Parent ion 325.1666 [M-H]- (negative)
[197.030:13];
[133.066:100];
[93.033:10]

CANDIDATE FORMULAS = C18H22N4O2 (-1.2 ppm), C13H23ClN8 (+1.4 ppm), C13H22F4N4O (+2.8 ppm), C14H18N10 (+7.0 ppm), C12H24F2N4O4 (-8.2 ppm); 31 CHNOPSFCl formulas within 10 ppm
FORMULA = C18H22N4O2
PRECURSOR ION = C18H21N4O2-
FRAGMENTS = 133.066 C9H9O-
RDBE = 10
SMILES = Cc1cc(CNC(=O)NC(C)c2oc3ccccc3c2C)n(C)n1
INSTRUMENT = Bruker timsTOF Pro 2
COLLISION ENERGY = 60 eV
CCS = 186.8
